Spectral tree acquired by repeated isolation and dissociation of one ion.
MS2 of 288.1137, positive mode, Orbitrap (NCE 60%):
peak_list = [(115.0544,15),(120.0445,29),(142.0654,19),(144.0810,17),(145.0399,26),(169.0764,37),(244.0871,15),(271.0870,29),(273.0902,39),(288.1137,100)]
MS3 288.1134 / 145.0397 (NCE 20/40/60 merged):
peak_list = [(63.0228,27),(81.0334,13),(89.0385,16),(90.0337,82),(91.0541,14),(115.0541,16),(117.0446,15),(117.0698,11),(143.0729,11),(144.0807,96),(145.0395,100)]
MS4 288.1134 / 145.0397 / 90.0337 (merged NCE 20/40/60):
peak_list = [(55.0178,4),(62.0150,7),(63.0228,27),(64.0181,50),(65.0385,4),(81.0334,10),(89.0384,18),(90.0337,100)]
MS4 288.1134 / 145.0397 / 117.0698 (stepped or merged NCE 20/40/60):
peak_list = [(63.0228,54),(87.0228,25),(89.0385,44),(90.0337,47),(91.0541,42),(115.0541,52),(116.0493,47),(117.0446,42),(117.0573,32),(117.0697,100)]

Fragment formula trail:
C18H14N3O+, minus C10H9N gives C8H5N2O+, minus C2HNO gives C6H4N+
{"adduct": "[M+H]+", "formula": "C18H13N3O", "class": "Indoles and derivatives / Pyridoindoles", "smiles": "O=c1c2ccccc2nc2n1CCc1c-2[nH]c2ccccc12", "name": "Rutaecarpine", "main_family": "Rutaceae"}
